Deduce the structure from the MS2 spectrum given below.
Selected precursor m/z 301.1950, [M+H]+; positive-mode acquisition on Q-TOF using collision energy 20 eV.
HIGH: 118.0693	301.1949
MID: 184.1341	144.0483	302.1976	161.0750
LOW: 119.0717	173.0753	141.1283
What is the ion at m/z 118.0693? C5H12NS+. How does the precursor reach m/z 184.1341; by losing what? C5H11NS. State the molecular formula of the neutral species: C15H28N2O2S. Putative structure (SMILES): C(=O)(NCC1CCCOC1C(C)C)N1CCCSCC1.
